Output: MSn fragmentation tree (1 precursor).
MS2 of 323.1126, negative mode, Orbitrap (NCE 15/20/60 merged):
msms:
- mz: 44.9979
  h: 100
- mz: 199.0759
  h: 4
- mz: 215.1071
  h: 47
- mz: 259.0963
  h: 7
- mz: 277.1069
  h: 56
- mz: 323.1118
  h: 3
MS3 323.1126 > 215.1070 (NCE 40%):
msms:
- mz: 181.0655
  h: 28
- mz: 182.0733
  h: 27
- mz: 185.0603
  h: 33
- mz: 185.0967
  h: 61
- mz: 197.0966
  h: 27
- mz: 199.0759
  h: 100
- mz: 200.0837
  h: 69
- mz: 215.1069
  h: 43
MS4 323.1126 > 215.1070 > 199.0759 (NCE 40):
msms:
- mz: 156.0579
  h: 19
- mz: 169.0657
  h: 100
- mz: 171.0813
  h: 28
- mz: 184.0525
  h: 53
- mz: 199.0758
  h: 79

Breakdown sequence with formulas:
C16H19O7- -(C2H4O5)-> C14H15O2- -(CH4)-> C13H11O2-
1. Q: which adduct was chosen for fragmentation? [M+HCOO]-
2. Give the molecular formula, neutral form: C15H18O5
3. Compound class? Lactones / Gamma butyrolactones
4. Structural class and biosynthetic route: Terpenoids / Sesquiterpenoids
5. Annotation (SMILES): CC1=C2C(=O)C=C(CO)C2C2OC(=O)C(C)C2C(O)C1
6. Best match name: 11beta,13-Dihydrolactucin
